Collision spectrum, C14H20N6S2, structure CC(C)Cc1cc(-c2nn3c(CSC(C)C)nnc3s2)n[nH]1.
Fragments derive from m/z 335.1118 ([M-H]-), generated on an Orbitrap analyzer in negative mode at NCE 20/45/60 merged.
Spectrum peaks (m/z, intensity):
m/z 335.1116, 100; 148.0872, 75; 105.0327, 31; 162.0902, 17; 260.0839, 14; 57.9751, 10; 119.0357, 6; 120.0435, 4.
